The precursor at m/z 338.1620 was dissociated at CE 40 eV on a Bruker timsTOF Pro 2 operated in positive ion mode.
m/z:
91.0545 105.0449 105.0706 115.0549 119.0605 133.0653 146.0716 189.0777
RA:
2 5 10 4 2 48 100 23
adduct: [M+H]+
neutral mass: 337.1539
precursor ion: C18H20N5O2+
fragments: 189.0777 C9H9N4O+, 146.0716 C8H8N3+, 133.0653 C9H9O+, 115.0549 C9H7+, 105.0706 C8H9+, 105.0449 C6H5N2+
diagnostic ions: 91.0545 = benzyl/tropylium
formula: C18H19N5O2
rdbe: 12
groups: alcohol, nitrile, urea, benzene ring, pyridine
name: 1-{2-[(3-cyanopyridin-2-yl)amino]ethyl}-3-[(1R,2S)-2-hydroxy-2,3-dihydro-1H-inden-1-yl]urea
smiles: N#Cc1cccnc1NCCNC(=O)NC1c2ccccc2CC1O
